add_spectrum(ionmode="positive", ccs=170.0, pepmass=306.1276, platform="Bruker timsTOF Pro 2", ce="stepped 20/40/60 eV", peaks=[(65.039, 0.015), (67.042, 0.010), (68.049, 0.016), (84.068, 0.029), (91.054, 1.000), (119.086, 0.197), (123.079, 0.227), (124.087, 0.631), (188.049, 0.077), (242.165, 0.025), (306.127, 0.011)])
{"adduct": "[M+H]+", "neutral_mass": "305.1198", "formula": "C15H19N3O2S", "diagnostic_ions": "91.054 = benzyl/tropylium", "smiles": "C(CC)(c1ccccc1)S(=O)(=O)Cc1nc(C2CC2)n[nH]1"}
